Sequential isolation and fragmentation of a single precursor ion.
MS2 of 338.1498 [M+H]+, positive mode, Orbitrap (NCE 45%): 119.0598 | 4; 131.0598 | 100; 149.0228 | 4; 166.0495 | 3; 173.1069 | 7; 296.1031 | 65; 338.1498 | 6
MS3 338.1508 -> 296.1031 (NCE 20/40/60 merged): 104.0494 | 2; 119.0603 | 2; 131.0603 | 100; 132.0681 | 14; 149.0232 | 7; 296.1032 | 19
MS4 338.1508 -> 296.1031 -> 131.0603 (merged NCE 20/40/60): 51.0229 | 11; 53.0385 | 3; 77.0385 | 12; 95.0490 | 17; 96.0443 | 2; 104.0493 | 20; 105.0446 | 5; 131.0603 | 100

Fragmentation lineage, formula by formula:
C19H20N3O3+ -(C3H6)-> C16H14N3O3+ -(C8H7NO3)-> C8H7N2+
{"formula": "C19H19N3O3", "smiles": "c1c(C(=O)NCc2ccc3c(c2)ncn3C(C)C)ccc2c1OCO2", "name": "N-{[1-(PROPAN-2-YL)-1H-1,3-BENZODIAZOL-5-YL]METHYL}-2H-1,3-BENZODIOXOLE-5-CARBOXAMIDE"}
